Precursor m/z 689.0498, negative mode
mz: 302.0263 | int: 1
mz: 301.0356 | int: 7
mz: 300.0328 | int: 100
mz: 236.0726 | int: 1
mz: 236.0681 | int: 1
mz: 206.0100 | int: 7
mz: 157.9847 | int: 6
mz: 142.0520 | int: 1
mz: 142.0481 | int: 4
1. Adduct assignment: [2M-H]-
2. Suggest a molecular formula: C14H10F3NO4S
3. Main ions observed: 157.9847 C6H3FO2S-
4. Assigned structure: CN(c1ccc(F)c(F)c1)S(=O)(=O)c1ccc(F)c(C(=O)O)c1
5. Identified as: 5-[(3,4-difluorophenyl)(methyl)sulfamoyl]-2-fluorobenzoic acid
6. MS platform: Bruker timsTOF Pro 2
7. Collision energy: 40 eV
8. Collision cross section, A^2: 230.4
